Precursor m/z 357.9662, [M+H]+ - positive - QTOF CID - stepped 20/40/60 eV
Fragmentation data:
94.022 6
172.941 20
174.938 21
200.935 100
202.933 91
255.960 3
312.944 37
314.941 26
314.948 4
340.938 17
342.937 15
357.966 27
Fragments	340.938 C12H7BrFN2O2S+, 312.944 C11H7BrFN2OS+, 200.935 C7H3BrFO+, 172.941 C6H3BrF+, 94.022 C6H3F+
Neutral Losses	H3N (ammonia) to 340.938, CH3NO (formamide (or NH3 + CO)) to 312.944
Formula	C12H9BrFN3O2S
Smiles	NC(=O)Cc1csc(NC(=O)c2cc(Br)ccc2F)n1
